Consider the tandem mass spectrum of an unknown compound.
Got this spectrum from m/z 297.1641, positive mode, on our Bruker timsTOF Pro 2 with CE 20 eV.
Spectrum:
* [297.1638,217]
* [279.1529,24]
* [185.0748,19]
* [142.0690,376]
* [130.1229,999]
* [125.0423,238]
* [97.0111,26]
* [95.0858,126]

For [M+H]+ the neutral molecule weighs 297.1641 - 1.0073 = 296.1568.
A 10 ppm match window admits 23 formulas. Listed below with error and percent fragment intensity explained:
C12H25FN2O3S -0.6 ppm, 83%
C15H24N2O2S +3.3 ppm, 100%
C12H22F2N2O4 +7.0 ppm, 64%
C8H21FN8OS +8.5 ppm, 99%
Most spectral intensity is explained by C15H24N2O2S; it sits at +3.3 ppm with RDBE 5.
Reading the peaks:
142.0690 C7H12NS+, loss of C8H13NO2
130.1229 C7H16NO+, loss of C8H9NOS
125.0423 C7H9S+, loss of C8H16N2O2
95.0858 C7H11+, loss of C8H14N2O2S
Substructures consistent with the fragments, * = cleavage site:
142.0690 *NCC(C)c1ccsc1
130.1229 *NC1CCCCC1CO
125.0423 *CC(C)c1ccsc1
95.0858 *CC1CCCCC1*
Our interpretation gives 1-[2-(hydroxymethyl)cyclohexyl]-3-[2-(thiophen-3-yl)propyl]urea (C15H24N2O2S): CC(CNC(=O)NC1CCCCC1CO)c1ccsc1
